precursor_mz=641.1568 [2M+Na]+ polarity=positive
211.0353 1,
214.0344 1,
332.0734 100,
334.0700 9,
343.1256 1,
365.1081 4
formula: C15H16FNO3S
precursor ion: C30H32F2N2NaO6S2+
instrument: Bruker timsTOF Pro 2
collision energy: 20/40/60 eV combined
ccs: 237.5
